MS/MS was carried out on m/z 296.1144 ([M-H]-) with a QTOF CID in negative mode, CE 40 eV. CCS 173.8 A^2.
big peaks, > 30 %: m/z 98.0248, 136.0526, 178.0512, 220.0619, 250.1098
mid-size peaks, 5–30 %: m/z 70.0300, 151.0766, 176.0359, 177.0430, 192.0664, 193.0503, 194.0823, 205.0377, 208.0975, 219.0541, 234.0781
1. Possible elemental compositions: C12H19ClF3N3 (-1.0 ppm), C14H19NO6 (+1.5 ppm), C15H15N5O2 (-3.0 ppm), C9H20ClN5O4 (+4.4 ppm); 25 CHNOPSFCl formulas within 10 ppm
2. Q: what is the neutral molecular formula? C14H19NO6
3. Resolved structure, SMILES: OC(C)(CNC(=O)c1cc(OC)c(C)c(OC)c1)C(=O)O
4. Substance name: 3-[(3,5-dimethoxy-4-methylphenyl)formamido]-2-hydroxy-2-methylpropanoic acid
